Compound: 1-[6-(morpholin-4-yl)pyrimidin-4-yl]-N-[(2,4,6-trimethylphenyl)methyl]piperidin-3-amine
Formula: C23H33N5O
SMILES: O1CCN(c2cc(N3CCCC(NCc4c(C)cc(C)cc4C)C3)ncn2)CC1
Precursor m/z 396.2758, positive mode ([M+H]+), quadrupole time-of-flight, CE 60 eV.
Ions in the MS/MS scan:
91.055:7 105.071:15 115.055:4 117.071:4 118.078:5 131.086:4 133.102:100 193.109:3 219.125:4 247.156:7
Collision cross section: 201.4
